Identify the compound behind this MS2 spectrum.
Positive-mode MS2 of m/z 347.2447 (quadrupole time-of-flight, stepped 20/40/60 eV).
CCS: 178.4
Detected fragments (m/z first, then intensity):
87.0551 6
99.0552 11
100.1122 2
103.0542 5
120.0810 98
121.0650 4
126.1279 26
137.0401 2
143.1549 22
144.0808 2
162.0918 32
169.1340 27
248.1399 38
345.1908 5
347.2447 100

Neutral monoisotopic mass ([M+H]+): 347.2447 - 1.0073 = 346.2374 Da
Exam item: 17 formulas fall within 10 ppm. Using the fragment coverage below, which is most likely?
C12H30N10S -0.4 ppm, 66%
C19H30N4O2 +1.6 ppm, 97%
C12H27FN10O +6.0 ppm, 70%
C17H29F3N4 +8.6 ppm, 53%
C15H26N10 +9.3 ppm, 55%
The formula C19H30N4O2 best accounts for the observed fragments, at +1.6 ppm and RDBE 7.
Identify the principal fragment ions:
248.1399 C13H18N3O2+, loss of C6H13N
169.1340 C9H17N2O+, loss of C10H14N2O
162.0918 C10H12NO+, loss of C9H19N3O
143.1549 C8H19N2+, loss of C11H12N2O2
126.1279 C8H16N+, loss of C11H15N3O2
120.0810 C8H10N+, loss of C11H21N3O2
99.0552 C4H7N2O+, loss of C15H24N2O
Annotation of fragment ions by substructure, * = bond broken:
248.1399 *CCNC(=O)NCCc1ccc(NC(C)=O)cc1
169.1340 *C(=O)NCCN1CCCCC1C
162.0918 *CCc1ccc(NC(C)=O)cc1
143.1549 *NCCN1CCCCC1C
Spectrum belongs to N-{4-[2-({[2-(2-methylpiperidin-1-yl)ethyl]carbamoyl}amino)ethyl]phenyl}acetamide (C19H30N4O2); structure given as CC(=O)Nc1ccc(CCNC(=O)NCCN2CCCCC2C)cc1.
